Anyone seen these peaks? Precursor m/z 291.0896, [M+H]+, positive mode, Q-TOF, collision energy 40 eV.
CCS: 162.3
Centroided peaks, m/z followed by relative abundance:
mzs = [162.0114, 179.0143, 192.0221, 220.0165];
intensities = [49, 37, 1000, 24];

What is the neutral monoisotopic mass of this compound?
290.0822
Precursor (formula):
C15H16ClN2O2+
Formula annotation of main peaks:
192.0221 C10H7ClNO+, 162.0114 C9H5ClN+
Identify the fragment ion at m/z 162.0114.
C9H5ClN+
Loss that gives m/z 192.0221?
C5H9NO
Write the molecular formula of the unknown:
C15H15ClN2O2
Total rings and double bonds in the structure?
9
Which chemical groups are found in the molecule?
amide; benzene ring; pyridine; pyrrolidine; aryl chloride
What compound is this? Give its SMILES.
O=C(COc1ccc(Cl)c2cccnc12)N1CCCC1
